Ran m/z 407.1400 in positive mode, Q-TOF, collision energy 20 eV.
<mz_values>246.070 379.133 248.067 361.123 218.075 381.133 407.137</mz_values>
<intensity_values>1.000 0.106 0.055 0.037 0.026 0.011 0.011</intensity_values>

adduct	[M+H]+
formula	C19H18N8OS
smiles	c1cc(C)ccc1-n1c(C)nnc1SCC(=O)Nc1ccc(-n2cnnn2)cc1
